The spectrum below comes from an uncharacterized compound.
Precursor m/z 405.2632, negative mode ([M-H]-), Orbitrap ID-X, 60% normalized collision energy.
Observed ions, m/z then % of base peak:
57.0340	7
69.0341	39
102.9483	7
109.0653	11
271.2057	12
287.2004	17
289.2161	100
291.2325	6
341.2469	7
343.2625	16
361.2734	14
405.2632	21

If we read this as [M-H]-, the neutral should be 405.2632 + 1.0073 = 406.2705 Da.
Note: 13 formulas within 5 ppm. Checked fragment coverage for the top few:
C17H35FN6O4 +0.2 ppm, 91%
C18H39N4O4P -1.0 ppm, 97%
C20H34N6O3 +3.0 ppm, 81%
C24H38O5 -3.6 ppm, 97%
Coverage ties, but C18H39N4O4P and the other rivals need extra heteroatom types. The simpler C24H38O5 is right (-3.6 ppm; RDBE 6).
How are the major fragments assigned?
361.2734 C23H37O3-, loss of carbon dioxide (CO2)
343.2625 C23H35O2-, loss of CH2O3
289.2161 C19H29O2-, loss of C5H8O3
287.2004 C19H27O2-, loss of C5H10O3
69.0341 C4H5O-, loss of C20H32O4
Structural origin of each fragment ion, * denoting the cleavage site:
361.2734 *CCC(C)C1CCC2C3C(O)CC4CC(=O)CCC4(C)C3CC(O)C12C
69.0341 *CCC(=O)C*
Thus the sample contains 7 alpha,12alpha-Dihydroxy-3-ketocholanic acid (C24H38O5), drawn as CC(CCC(=O)O)C1CCC2C3C(O)CC4CC(=O)CCC4(C)C3CC(O)C12C.
Assigned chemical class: Steroids and steroid derivatives / Bile acids, alcohols and derivatives
What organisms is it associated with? Pimelobacter simplex
